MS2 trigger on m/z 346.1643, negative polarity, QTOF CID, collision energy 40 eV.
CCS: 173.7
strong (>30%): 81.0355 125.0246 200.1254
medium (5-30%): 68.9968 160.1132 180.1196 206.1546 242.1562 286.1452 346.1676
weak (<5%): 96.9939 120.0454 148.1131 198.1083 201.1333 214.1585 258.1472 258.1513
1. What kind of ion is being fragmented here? [M-H]-
2. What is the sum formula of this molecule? C17H24F3NO3
3. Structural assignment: C1(C2CC(C(F)(F)F)N(C(=O)CC3(C(=O)O)CC3)C2)CCCCC1
